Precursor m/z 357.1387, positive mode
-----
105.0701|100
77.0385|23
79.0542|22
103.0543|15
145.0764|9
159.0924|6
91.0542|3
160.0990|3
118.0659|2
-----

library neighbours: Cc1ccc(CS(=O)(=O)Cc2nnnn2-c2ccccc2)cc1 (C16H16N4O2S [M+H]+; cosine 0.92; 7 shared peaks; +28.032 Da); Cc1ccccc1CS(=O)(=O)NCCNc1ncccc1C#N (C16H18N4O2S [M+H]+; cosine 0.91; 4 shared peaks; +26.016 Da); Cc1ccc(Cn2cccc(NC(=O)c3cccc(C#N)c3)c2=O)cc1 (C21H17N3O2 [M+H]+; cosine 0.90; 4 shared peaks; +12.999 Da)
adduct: [M+H]+
formula: C18H20N4O2S
smiles: Cc1ccc(CS(=O)(=O)Cc2nnnn2-c2c(C)cccc2C)cc1
instrument: Bruker timsTOF Pro 2
collision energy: 60 eV
ccs: 176.1
